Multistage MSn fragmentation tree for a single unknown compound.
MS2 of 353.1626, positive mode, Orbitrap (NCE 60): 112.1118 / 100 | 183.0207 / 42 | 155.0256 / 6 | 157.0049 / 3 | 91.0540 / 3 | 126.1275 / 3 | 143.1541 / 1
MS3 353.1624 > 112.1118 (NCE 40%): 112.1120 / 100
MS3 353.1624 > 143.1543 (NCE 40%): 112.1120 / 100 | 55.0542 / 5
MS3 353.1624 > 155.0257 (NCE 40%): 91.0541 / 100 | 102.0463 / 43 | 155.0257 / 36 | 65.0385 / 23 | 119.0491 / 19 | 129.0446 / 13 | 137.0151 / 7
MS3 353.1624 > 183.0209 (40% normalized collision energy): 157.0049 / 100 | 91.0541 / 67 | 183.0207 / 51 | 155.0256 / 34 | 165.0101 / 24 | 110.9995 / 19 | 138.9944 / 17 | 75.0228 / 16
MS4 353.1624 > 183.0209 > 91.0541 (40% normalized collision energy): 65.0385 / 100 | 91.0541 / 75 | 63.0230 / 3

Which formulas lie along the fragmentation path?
C18H26ClN2O3+ -(C11H12ClNO3)-> C7H14N+
C18H26ClN2O3+ -(C10H7ClO3)-> C8H19N2+
C18H26ClN2O3+ -(C10H18N2O2)-> C8H8ClO+
C18H26ClN2O3+ -(C9H18N2O)-> C9H8ClO2+ -(C2HClO2)-> C7H7+
{"adduct": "[M+H]+", "formula": "C18H25ClN2O3", "smiles": "CNCCC1CCN(C(=O)Cc2cc(Cl)c3c(c2)OCCO3)CC1"}
